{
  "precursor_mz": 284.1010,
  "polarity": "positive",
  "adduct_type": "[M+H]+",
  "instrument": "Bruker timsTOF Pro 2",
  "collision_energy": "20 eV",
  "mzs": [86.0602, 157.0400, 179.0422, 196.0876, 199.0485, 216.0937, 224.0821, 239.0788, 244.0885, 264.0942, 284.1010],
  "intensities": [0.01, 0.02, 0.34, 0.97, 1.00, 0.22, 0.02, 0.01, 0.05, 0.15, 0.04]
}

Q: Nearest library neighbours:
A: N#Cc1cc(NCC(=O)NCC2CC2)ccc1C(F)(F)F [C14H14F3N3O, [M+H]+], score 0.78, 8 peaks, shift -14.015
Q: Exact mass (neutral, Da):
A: 283.0932
Q: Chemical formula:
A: C13H12F3N3O
Q: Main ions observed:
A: 264.0942 C13H12F2N3O+; 244.0885 C13H11FN3O+; 199.0485 C9H6F3N2+
Q: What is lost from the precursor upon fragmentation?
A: FH (hydrogen fluoride) to 264.0942
Q: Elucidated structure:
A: C=CCNC(=O)CNc1ccc(C(F)(F)F)c(C#N)c1
